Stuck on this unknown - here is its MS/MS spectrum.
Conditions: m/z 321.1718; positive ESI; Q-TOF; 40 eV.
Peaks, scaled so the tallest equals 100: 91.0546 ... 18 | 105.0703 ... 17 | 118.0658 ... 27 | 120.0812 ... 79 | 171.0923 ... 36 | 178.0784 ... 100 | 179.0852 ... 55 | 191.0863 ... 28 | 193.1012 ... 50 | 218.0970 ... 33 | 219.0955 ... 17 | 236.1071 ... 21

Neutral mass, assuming [M+H]+: 321.1718 - 1.0073 = 320.1645 Da.
formula_candidates=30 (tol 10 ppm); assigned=C19H20N4O; error=+2.5 ppm; rdbe=12
Breaking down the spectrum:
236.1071 C16H14NO+, loss of C3H7N3
218.0970 C16H12N+, loss of C3H9N3O
120.0812 C8H10N+, loss of C11H11N3O
118.0658 C8H8N+, loss of C11H13N3O
91.0546 C7H7+, loss of C12H14N4O; benzyl/tropylium
The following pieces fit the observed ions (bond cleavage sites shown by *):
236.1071 *Cc1cccc(CNC(=O)C(*)c2ccccc2)c1
120.0812 *Cc1cccc(CN)c1
118.0658 *Cc1cccc(CN)c1
Candidate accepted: NCc1cccc(CNC(=O)C(c2ccccc2)n2cccn2)c1, C19H20N4O.
